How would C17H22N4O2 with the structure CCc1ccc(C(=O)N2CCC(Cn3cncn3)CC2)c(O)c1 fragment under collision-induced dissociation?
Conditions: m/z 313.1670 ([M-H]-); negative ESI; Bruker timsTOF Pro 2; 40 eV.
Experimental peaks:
BEGIN PEAKS
68.0247 100 = C2H2N3-
119.0507 5 = C8H7O-
121.0659 35 = C8H9O-
146.0628 2 = C9H8NO-
164.0716 12 = C9H10NO2-
205.1620 2
244.1331 27 = C15H18NO2-
313.1673 4 = C17H21N4O2-
END PEAKS
